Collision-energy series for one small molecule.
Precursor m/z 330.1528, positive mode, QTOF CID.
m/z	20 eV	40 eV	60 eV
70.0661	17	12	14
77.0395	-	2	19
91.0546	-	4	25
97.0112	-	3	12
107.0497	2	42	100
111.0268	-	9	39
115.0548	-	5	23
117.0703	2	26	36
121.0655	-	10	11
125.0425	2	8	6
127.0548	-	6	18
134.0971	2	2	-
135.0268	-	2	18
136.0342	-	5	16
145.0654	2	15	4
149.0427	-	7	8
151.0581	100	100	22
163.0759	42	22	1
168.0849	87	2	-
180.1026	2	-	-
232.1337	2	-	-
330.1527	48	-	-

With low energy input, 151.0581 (C9H11S+) is the prominent product ion; with high energy input, 107.0497 (C7H7O+) is.
- What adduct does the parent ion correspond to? [M+H]+
- Determine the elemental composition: C19H23NO2S
- Structure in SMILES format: C1CC(c2ccc(C)s2)N(C(=O)CCCc2ccc(O)cc2)C1
